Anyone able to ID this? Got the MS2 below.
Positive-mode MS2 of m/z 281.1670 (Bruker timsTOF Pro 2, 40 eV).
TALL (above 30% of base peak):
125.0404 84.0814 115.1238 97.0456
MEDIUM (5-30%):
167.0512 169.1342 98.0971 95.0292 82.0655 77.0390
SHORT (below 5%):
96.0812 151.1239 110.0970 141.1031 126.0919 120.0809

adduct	[M+H]+
neutral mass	280.1587
precursor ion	C15H22FN2O2+
diagnostic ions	77.0390 = phenyl
formula	C15H21FN2O2
smiles	CNCC1CCN(C(=O)CCOc2ccccc2F)C1
